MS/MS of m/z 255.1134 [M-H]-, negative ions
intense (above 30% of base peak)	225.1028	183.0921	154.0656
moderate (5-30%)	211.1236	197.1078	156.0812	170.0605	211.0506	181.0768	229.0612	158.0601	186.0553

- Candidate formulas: C12H20ClF3 (+0.4 ppm), C7H20N4O4S (+0.6 ppm), C15H16N2O2 (-2.0 ppm), C8H13FN8O (+4.1 ppm); 9 CHNOPSFCl formulas within 5 ppm
- Formula: C15H16N2O2
- Fragment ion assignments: 225.1028 C14H13N2O-, 211.1236 C14H15N2-, 211.0506 C12H7N2O2-, 197.1078 C13H13N2-, 183.0921 C12H11N2-, 170.0605 C11H8NO-, 156.0812 C11H10N-, 154.0656 C11H8N-
- Count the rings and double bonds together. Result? 9
- Structure, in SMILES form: CCN1CCc2nc3ccccc3c(C(=O)O)c2C1
- Instrument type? Orbitrap ID-X
- Which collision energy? NCE 30
